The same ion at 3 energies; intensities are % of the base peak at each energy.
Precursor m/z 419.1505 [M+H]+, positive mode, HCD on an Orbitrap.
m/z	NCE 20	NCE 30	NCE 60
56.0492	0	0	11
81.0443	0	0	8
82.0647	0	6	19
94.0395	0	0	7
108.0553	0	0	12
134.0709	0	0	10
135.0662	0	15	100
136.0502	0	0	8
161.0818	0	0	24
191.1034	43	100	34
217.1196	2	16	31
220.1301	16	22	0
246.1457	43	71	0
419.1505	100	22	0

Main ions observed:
246.1457 C11H16N7+; 220.1301 C9H14N7+; 217.1196 C10H13N6+; 191.1034 C8H11N6+; 82.0647 C5H8N+; 56.0492 C3H6N+
Best-fit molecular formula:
C18H20ClFN8O
Please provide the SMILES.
CCn1nnc2c(N3CCN(CC(=O)Nc4ccc(F)c(Cl)c4)CC3)ncnc21
